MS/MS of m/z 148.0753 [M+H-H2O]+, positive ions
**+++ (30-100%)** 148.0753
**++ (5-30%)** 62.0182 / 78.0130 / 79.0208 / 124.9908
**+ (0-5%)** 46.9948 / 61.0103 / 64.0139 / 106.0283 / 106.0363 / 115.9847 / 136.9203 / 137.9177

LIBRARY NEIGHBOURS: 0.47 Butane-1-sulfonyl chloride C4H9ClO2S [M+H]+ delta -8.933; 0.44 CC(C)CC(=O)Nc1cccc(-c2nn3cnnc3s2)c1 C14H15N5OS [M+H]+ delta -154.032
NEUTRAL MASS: 165.0790
FORMULA: C9H11NO2
SMILES: C1CCCc2cc(C(=O)O)cn21
NAME: 5,6,7,8-tetrahydroindolizine-2-carboxylic acid
INSTRUMENT: Orbitrap ID-X
COLLISION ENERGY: NCE 20
